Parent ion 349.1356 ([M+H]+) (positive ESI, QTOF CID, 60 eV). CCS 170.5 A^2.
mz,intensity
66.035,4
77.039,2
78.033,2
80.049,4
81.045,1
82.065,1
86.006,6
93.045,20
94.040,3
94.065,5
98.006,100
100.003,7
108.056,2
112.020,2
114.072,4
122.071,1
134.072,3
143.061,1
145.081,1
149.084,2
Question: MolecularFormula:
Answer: C14H17FN8S
Question: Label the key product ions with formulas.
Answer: 114.072 C6H9FN+; 98.006 C4H4NS+; 94.065 C6H8N+; 86.006 C3H4NS+; 80.049 C5H6N+; 66.035 C4H4N+
Question: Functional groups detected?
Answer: tertiary amine; pyrrolidine; thiazole
Question: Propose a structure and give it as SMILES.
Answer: c12ccc(N(C)CC3CC(F)CN3Cc3nccs3)nn1nnn2
